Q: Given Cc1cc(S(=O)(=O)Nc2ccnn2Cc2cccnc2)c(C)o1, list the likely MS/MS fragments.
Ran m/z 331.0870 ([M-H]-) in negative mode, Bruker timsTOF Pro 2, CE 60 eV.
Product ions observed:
strong (>30%): 81.033 [C5H5O-] 95.050 [C6H7O-] 132.057
medium (5-30%): 63.963 [O2S-] 79.019 [C5H3O-] 93.035 [C6H5O-] 173.084 [C9H9N4-] 174.068
